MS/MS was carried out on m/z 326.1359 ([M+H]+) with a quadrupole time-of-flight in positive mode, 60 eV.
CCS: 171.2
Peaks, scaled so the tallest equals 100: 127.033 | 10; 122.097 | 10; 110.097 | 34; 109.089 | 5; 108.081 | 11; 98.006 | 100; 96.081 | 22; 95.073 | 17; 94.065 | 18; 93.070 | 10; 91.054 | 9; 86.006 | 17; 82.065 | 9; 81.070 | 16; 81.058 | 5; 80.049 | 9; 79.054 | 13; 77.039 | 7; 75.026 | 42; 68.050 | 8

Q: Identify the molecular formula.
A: C15H23N3OS2
Q: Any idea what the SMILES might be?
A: C1CNCCC12CC2N(Cc1nccs1)C(=O)CCSC
